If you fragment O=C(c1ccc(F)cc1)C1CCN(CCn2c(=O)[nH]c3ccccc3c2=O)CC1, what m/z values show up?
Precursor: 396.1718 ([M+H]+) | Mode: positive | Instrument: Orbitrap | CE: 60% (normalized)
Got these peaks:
**major [over 30%]** 146.0236 [C8H4NO2+] 189.0660 [C10H9N2O2+]
**minor [up to 5%]** 145.0396 [C8H5N2O+]
